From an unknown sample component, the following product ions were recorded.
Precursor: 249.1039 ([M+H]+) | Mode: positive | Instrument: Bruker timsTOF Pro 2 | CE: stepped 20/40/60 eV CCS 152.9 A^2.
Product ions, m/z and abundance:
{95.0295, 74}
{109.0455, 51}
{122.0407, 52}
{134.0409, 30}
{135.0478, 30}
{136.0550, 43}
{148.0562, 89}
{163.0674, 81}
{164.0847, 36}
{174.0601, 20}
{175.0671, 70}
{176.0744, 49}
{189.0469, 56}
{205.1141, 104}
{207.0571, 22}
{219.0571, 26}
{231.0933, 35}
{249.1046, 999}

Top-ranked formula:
C13H13FN2O2
Identify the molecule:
1-(4-fluorophenyl)-5-propyl-1H-pyrazole-4-carboxylic acid
Molecular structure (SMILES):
c1(C(=O)O)cnn(-c2ccc(F)cc2)c1CCC
